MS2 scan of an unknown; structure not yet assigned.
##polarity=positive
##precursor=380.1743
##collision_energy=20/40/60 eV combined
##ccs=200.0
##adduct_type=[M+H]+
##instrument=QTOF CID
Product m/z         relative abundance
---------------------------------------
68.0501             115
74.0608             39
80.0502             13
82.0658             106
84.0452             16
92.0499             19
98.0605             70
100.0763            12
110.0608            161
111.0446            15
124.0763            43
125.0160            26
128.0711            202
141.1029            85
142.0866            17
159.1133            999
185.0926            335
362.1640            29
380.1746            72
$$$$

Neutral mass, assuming [M+H]+: 380.1743 - 1.0073 = 379.1670 Da.
Formula: C19H26ClN3O3, +2.0 ppm, RDBE 8 (one of 77 candidates at 10 ppm).
Consistent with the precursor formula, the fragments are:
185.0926 C8H13N2O3+, loss of C11H14ClN
159.1133 C7H15N2O2+, loss of C12H12ClNO
128.0711 C6H10NO2+, loss of C13H17ClN2O
110.0608 C6H8NO+, loss of C13H19ClN2O2
68.0501 C4H6N+, loss of C15H21ClN2O3
Here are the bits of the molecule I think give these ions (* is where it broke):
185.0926 *C(=O)N1CC(O)C(CC(=O)NC)C1
159.1133 *N1CC(O)C(CC(=O)NC)C1
110.0608 *C(=O)NCC1CC(*)C1
The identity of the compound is C(C(=O)NC)C1CN(C(=O)NCC2CC(c3ccc(Cl)cc3)C2)CC1O, formula C19H26ClN3O3.
Note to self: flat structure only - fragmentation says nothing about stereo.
